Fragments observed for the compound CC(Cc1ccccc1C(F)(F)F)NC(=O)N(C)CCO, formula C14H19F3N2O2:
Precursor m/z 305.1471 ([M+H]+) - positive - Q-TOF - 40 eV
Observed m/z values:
mass/charge Intensity
76.076      1000
159.043     851
147.061     357
164.088     268
144.081     239
74.061      132
167.068     90
127.054     53
116.051     48
101.071     25
146.054     23
117.071     21
